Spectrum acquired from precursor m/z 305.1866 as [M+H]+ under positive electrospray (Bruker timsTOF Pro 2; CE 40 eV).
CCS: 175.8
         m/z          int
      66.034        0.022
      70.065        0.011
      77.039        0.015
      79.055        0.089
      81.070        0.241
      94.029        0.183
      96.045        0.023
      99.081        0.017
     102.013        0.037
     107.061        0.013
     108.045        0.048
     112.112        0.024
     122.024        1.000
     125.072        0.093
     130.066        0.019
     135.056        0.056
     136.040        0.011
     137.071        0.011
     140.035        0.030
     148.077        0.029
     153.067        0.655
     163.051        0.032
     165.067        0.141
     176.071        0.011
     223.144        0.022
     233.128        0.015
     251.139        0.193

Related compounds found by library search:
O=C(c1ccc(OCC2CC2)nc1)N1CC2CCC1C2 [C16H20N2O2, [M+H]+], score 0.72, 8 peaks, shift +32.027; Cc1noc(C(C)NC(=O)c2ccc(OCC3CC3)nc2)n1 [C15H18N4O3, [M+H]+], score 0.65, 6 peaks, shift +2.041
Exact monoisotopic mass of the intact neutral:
304.1787
Based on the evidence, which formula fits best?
C17H24N2O3
Fragmentation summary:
251.139 C13H19N2O3+, 165.067 C8H9N2O2+, 153.067 C7H9N2O2+, 125.072 C6H9N2O+, 122.024 C6H4NO2+, 94.029 C5H4NO+, 81.070 C6H9+, 79.055 C6H7+
Structure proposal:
CN(CC1CCCCO1)C(=O)c1ccnc(OC2CCC2)c1
Substance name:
2-cyclobutoxy-N-methyl-N-[(oxan-2-yl)methyl]pyridine-4-carboxamide
